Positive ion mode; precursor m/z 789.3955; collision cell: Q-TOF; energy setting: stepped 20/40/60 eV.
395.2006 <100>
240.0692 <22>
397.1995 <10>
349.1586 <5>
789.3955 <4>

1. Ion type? [2M+H]+
2. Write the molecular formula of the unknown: C20H30N2O4S
3. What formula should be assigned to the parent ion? C40H61N4O8S2+
4. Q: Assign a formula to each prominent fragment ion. 240.0692 C11H14NO3S+
5. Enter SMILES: CCOC1CC2(CCN(C(=O)c3cc(C)c(C)c(S(=O)(=O)N(C)C)c3)C2)C1
6. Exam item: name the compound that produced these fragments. 5-{2-ethoxy-6-azaspiro[3.4]octane-6-carbonyl}-N,N,2,3-tetramethylbenzene-1-sulfonamide
